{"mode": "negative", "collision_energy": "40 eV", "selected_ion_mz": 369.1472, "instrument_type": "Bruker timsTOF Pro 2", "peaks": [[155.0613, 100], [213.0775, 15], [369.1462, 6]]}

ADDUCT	[M-H]-
NEUTRAL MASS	370.1542
FORMULA	C21H18N6O
SMILES	c1(-n2nc(C)cc2C)ccc(NC(=O)c2cnc(-c3ccccc3)nc2)cn1
NAME	N-[6-(3,5-dimethyl-1H-pyrazol-1-yl)pyridin-3-yl]-2-phenylpyrimidine-5-carboxamide
